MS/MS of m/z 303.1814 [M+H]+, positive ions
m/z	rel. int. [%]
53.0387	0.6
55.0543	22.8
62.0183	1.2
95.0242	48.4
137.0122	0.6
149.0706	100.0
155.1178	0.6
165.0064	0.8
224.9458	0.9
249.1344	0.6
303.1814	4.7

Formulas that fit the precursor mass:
C16H22N4O2 (-0.5 ppm), C11H23ClN8 (+2.3 ppm), C11H22F4N4O (+3.8 ppm); 11 CHNOPSFCl formulas within 5 ppm
Neutral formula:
C16H22N4O2
Assign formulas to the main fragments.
149.0706 C8H9N2O+; 95.0242 C4H3N2O+; 55.0543 C4H7+
Molecular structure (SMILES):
CN1CC2C(CCCN2C(=O)c2cnn(C3CCC3)c2)C1=O
Which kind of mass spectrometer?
Orbitrap ID-X
CE:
NCE 20/30/60 merged
